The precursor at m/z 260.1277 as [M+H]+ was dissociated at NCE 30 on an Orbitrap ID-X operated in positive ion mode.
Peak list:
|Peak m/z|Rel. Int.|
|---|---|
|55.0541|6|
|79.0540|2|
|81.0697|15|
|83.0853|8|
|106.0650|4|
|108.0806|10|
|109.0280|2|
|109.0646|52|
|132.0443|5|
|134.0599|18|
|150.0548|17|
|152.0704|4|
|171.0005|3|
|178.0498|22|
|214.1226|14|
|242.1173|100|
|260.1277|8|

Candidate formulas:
C15H17NO3 (-1.6 ppm), C10H17F4NO2 (+3.4 ppm), C8H17N7OS (-4.3 ppm), C8H14FN7O2 (+4.3 ppm); 9 CHNOPSFCl formulas within 5 ppm
Which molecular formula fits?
C15H17NO3
Assign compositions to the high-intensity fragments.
242.1173 C15H16NO2+, 178.0498 C9H8NO3+, 150.0548 C8H8NO2+, 134.0599 C8H8NO+, 109.0646 C7H9O+
What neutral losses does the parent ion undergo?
H2O (water) to 242.1173
Inferred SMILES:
Cc1ccc(NC(=O)C2C3CCCC32)cc1C(=O)O
